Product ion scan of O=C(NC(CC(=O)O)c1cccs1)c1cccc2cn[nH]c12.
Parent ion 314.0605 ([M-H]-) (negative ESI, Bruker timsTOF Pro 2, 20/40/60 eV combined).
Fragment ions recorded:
160.052 [100]
117.046 [25]
142.042 [21]
314.061 [20]
153.002 [10]
115.030 [6]
109.012 [5]
270.071 [3]
